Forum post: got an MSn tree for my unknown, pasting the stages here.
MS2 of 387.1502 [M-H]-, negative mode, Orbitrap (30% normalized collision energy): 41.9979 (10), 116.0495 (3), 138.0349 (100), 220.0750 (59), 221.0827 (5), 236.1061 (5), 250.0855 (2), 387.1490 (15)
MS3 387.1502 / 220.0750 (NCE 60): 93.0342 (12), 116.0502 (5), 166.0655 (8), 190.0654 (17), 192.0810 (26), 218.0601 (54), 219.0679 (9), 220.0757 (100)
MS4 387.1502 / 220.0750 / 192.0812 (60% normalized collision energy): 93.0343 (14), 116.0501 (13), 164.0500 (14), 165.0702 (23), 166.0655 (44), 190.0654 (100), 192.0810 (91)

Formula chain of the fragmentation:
C24H20FN2O2-, minus C9H10FNO gives C15H10NO-, minus CO gives C14H10N-
{"formula": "C24H21FN2O2", "smiles": "COc1ccc(C(CNC(=O)c2ccc(F)cc2)c2c[nH]c3ccccc23)cc1"}
